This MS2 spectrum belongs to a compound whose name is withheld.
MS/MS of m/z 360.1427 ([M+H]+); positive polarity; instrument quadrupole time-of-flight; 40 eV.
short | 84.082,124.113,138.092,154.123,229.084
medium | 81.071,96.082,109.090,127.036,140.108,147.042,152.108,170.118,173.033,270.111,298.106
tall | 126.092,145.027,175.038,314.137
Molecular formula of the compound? C17H20F3NO4. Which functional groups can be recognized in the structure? carboxylic acid; amide; benzene ring; piperidine; trifluoromethyl. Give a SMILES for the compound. O=C(O)CCC1CCCN(C(=O)COc2cccc(C(F)(F)F)c2)C1.
